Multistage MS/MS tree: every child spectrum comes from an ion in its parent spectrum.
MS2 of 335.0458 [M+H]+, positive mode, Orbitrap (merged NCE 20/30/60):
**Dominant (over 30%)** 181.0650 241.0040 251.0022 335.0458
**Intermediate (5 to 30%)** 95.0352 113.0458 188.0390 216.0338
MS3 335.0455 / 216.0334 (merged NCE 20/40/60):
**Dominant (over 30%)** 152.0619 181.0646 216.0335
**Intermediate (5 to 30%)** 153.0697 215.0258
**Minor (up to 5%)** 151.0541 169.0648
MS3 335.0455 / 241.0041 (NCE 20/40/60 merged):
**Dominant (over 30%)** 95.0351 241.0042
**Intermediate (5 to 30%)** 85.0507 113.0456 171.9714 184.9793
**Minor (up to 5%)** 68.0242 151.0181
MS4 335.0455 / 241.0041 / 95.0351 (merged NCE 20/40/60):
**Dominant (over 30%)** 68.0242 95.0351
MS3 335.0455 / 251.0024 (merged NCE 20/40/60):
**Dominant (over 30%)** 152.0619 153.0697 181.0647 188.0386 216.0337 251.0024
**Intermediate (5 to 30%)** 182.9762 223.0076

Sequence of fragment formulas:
C15H13Cl2N4O+, minus C6H6O gives C9H7Cl2N4+, minus C6H4Cl2 gives C3H3N4+
C15H13Cl2N4O+, minus C2H4N4 gives C13H9Cl2O+
FORMULA: C15H12Cl2N4O
SMILES: Clc1ccc(C2CC(c3ccco3)n3ncnc3N2)cc1Cl
